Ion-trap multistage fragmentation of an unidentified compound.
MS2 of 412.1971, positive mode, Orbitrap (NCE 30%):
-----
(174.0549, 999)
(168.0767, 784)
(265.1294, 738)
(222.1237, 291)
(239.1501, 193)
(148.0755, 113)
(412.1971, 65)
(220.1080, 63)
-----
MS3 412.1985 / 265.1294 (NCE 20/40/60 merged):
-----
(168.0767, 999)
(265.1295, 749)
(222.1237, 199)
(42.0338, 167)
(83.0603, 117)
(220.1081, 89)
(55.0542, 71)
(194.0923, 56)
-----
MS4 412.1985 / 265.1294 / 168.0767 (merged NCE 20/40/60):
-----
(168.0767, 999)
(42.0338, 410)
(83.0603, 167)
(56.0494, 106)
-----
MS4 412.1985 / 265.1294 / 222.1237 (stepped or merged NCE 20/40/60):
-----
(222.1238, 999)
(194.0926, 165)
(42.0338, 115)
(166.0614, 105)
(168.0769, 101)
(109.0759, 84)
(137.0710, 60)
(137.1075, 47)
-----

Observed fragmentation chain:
C21H26N5O4+, minus C9H9NO gives C12H17N4O3+, minus C5H7NO gives C7H10N3O2+
C21H26N5O4+, minus C9H9NO gives C12H17N4O3+, minus CHNO gives C11H16N3O2+
How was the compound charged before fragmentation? [M+H]+
Formula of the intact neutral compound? C21H25N5O4
Structure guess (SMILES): COc1ccc2cc(C(=O)NC3CCN(c4cn(C)c(=O)n(C)c4=O)CC3)[nH]c2c1
